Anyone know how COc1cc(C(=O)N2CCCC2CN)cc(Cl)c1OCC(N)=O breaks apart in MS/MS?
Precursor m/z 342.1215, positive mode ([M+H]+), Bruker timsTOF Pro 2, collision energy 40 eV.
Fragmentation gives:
185.000;100% [C8H6ClO3+] / 268.074;8% [C13H15ClNO3+] / 242.022;8% [C10H9ClNO4+] / 184.017;5% [C8H7ClNO2+] / 84.082;5% [C5H10N+]
157.006;3% [C7H6ClO2+]
Collision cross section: 187.3
